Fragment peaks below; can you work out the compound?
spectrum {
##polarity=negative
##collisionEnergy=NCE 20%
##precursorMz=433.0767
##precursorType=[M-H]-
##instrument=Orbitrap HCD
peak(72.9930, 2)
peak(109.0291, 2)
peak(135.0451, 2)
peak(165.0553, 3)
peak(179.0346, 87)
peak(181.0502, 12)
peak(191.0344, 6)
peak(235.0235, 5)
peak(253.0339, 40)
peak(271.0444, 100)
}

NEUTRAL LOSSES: C9H6O3 (a caffeoyl unit) to 271.0444
FORMULA: C20H18O11
NP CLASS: Shikimates and Phenylpropanoids / Phenylpropanoids (C6-C3) / Cinnamic acids and derivatives
SMILES: O=C(C=Cc1ccc(O)c(O)c1)OC(C(=O)O)C(O)(Cc1ccc(O)c(O)c1)C(=O)O
NAME: Fukinolic acid
